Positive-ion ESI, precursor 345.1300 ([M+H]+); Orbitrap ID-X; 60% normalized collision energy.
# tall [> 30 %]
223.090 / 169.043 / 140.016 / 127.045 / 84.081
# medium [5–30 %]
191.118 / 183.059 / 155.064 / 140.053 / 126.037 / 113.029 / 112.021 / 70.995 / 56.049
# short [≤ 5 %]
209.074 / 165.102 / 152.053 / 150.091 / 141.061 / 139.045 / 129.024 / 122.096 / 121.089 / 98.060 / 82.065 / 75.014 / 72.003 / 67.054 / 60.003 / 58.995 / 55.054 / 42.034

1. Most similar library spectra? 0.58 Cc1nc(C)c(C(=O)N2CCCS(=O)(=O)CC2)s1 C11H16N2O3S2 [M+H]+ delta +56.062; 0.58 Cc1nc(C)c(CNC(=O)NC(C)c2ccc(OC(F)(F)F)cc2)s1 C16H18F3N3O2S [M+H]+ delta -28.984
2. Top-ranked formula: C15H24N2O3S2
3. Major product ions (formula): 223.090 C11H15N2OS+; 169.043 C7H9N2OS+; 140.016 C6H6NOS+; 127.045 C6H9NS+; 84.081 C5H10N+
4. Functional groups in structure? amide, sulfone, piperidine, thiazole
5. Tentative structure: Cc1nc(C)c(C(=O)N2CCC(S(=O)(=O)CC(C)C)CC2)s1
